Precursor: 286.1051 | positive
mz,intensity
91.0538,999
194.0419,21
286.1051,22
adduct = [M+H]+
formula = C14H14F3NO2
fragments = 91.0538 C7H7+
smiles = O=C(O)C12CN(Cc3ccccc3)CC1(C(F)(F)F)C2
instrument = Orbitrap ID-X
collision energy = NCE 30
